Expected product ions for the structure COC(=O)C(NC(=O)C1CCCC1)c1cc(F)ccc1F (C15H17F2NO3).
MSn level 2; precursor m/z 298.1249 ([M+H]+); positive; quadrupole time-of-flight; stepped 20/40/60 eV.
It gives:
• (69.0710 m/z, 154) = C5H9+
• (97.0655 m/z, 213) = C6H9O+
• (109.0455 m/z, 37)
• (127.0360 m/z, 105) = C7H5F2+
• (141.0149 m/z, 40) = C7H3F2O+
• (142.0470 m/z, 528) = C7H6F2N+
• (157.0467 m/z, 537) = C8H7F2O+
• (185.0418 m/z, 234) = C9H7F2O2+
• (202.0680 m/z, 999) = C9H10F2NO2+
• (238.1041 m/z, 28) = C13H14F2NO+
• (298.1256 m/z, 23) = C15H18F2NO3+
Collision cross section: 164.3
